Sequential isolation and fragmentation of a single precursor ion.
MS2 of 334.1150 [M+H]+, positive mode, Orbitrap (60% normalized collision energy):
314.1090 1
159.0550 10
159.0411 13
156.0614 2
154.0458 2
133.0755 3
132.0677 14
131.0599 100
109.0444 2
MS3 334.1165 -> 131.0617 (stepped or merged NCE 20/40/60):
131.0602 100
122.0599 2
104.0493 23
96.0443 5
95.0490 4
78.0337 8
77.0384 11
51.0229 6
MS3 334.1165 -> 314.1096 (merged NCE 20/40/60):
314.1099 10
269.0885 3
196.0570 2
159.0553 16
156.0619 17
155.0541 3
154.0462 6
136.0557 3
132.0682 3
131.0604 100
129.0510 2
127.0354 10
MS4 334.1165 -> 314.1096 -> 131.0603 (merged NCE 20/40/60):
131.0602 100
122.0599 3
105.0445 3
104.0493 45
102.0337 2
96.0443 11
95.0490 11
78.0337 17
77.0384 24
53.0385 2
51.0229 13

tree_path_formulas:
C17H15F3N3O+ -(FH)-> C17H14F2N3O+ -(C9H7F2NO)-> C8H7N2+
Formula: C17H14F3N3O
Name: 2-{1H-PYRROLO[2,3-B]PYRIDIN-3-YL}-N-{[4-(TRIFLUOROMETHYL)PHENYL]METHYL}ACETAMIDE
Smiles: c12ncccc1c(CC(=O)NCc1ccc(C(F)(F)F)cc1)c[nH]2
